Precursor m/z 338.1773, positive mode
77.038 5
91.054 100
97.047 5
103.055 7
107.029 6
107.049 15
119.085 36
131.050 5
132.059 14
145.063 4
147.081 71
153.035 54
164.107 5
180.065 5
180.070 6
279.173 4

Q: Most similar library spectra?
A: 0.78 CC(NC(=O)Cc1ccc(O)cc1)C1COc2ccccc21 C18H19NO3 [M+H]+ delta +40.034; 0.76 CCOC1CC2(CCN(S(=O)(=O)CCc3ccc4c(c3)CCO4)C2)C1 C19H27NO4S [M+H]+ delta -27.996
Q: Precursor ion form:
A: [M+H]+
Q: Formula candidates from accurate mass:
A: C18H24FNO4 (+3.2 ppm), C16H21F2N5O (-4.1 ppm), C8H22F3N7O4 (+4.4 ppm), C11H27N7OS2 (-5.4 ppm), C18H25ClFN3 (-6.2 ppm); 33 CHNOPSFCl formulas within 10 ppm
Q: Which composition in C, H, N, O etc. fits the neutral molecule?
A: C18H24FNO4
Q: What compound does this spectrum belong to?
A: N-[(1R,3R)-3-ethoxy-7-oxaspiro[3.5]nonan-1-yl]-3-fluoro-4-(hydroxymethyl)benzamide
Q: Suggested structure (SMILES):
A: c1cc(CO)c(F)cc1C(=O)NC1CC(OCC)C12CCOCC2
Q: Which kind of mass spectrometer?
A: Bruker timsTOF Pro 2
Q: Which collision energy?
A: 40 eV
Q: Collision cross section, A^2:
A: 182.5
